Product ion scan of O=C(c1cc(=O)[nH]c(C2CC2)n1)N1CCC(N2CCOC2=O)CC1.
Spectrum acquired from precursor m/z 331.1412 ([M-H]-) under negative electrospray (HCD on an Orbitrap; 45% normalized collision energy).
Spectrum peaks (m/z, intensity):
* 244.1089 = 1.00 [C13H14N3O2-]
* 331.1412 = 0.77 [C16H19N4O4-]
* 86.0243 = 0.49 [C3H4NO2-]
* 135.0560 = 0.43 [C7H7N2O-]
* 66.0345 = 0.28 [C4H4N-]
* 287.1512 = 0.27 [C15H19N4O2-]
* 41.9981 = 0.25 [CNO-]
* 190.0616 = 0.05 [C9H8N3O2-]
* 134.0479 = 0.04 [C7H6N2O-]
* 65.9981 = 0.03 [C3NO-]
